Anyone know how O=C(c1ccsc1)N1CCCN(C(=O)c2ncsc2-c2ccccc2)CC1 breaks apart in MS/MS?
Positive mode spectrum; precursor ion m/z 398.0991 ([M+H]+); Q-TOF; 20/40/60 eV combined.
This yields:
over 30% at m/z 110.991 188.018 398.101.
5 to 30% at m/z 133.012.
up to 5% at m/z 82.996 89.039 160.023 161.007.
CCS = 189.5
